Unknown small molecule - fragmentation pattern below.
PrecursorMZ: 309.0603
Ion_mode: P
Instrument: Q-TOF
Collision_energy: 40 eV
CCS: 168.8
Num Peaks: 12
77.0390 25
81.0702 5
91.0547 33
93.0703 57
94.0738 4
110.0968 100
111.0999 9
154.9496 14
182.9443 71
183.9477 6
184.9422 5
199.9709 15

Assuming [M+H]+, subtracting the adduct gives 309.0603 - 1.0073 = 308.0530 Da for the neutral.
Elemental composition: C14H17BrN2O, +1.9 ppm, RDBE 7.
Subformula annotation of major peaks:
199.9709 C7H7BrNO+, loss of C7H11N
182.9443 C7H4BrO+, loss of C7H14N2
154.9496 C6H4Br+, loss of C8H14N2O
110.0968 C7H12N+, loss of C7H6BrNO
93.0703 C7H9+, loss of C7H9BrN2O
91.0547 C7H7+, loss of C7H11BrN2O
81.0702 C6H9+, loss of C8H9BrN2O
77.0390 C6H5+, loss of C8H13BrN2O; phenyl
Likely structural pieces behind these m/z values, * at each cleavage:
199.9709 *NC(=O)c1ccccc1Br
182.9443 *C(=O)c1ccccc1Br
154.9496 *c1ccccc1Br
110.0968 *C1CC2CCC1NC2
The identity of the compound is O=C(NC1CC2CCC1NC2)c1ccccc1Br, formula C14H17BrN2O.
